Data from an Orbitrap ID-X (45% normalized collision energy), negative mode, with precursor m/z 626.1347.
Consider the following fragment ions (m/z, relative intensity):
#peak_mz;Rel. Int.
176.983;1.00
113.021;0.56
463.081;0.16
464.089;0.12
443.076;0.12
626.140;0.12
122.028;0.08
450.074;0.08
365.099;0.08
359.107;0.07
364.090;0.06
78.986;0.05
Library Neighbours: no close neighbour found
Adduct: [M-H]-
Neutral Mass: 627.1422
Candidate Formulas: C29H27F2N5O5S2 (-0.3 ppm), C22H33F4NO11S2 (-1.8 ppm), C19H28ClF5N7O7P (+3.7 ppm); 484 CHNOPSFCl formulas within 5 ppm
Formula: C29H27F2N5O5S2
Groups: methoxy, tertiary amine, sulfonamide, benzene ring, pyridine, piperazine, aryl fluoride
Smiles: COc1ncc(-c2ccc3nccc(C#CCN4CCN(S(C)(=O)=O)CC4)c3c2)cc1NS(=O)(=O)c1ccc(F)cc1F
